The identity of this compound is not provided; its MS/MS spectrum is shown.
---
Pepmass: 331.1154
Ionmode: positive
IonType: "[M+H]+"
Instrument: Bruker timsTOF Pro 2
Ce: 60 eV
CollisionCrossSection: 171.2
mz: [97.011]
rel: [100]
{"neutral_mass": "330.1072", "precursor_ion": "C14H23N2O3S2+", "fragments": "97.011 C5H5S+", "formula": "C14H22N2O3S2", "rdbe": "5", "groups": "amide; sulfonamide; thiophene", "smiles": "CC(C)N(Cc1cccs1)C(=O)CCN1CCCS1(=O)=O"}
